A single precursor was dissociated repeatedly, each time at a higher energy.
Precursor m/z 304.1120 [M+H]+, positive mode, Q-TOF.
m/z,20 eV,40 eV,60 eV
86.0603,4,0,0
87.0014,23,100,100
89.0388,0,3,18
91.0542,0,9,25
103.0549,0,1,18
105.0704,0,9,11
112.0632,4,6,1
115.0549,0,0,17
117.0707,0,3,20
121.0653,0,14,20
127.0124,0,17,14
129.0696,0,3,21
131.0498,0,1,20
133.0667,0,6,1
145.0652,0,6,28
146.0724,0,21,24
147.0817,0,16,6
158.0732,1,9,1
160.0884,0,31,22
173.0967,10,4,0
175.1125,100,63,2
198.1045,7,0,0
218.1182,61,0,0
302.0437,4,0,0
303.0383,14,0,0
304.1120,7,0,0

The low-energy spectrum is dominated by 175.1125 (C12H15O+), the high-energy spectrum by 87.0014 (C2H3N2S+).
Q: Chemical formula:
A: C15H17N3O2S
Q: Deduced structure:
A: COc1ccc2c(c1)CCCC2CNC(=O)c1cnns1
